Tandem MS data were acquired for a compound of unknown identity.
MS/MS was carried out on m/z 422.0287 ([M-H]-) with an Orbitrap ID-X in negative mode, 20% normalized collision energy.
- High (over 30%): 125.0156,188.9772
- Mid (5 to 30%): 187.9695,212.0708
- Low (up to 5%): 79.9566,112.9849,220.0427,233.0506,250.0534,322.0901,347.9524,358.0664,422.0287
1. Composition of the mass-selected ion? C19H17ClNO4S2-
2. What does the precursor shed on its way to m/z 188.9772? C12H11NO2S
3. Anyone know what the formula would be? C19H18ClNO4S2
4. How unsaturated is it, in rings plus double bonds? 11
5. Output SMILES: O=C(NCCc1cccs1)c1ccc(CS(=O)(=O)Cc2ccccc2Cl)o1
